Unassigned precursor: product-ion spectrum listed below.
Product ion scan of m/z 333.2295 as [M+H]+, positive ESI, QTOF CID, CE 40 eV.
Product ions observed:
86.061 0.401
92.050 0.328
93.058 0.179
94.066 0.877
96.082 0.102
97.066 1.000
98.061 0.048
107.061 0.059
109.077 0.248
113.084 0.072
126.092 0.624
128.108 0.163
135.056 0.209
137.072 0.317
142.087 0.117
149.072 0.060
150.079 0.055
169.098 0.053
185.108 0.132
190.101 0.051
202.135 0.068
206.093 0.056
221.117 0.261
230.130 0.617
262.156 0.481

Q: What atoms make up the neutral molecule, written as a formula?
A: C18H28N4O2
Q: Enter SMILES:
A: COC1CC(CN2CCCC2)N(CC(=O)NCc2cccnc2)C1
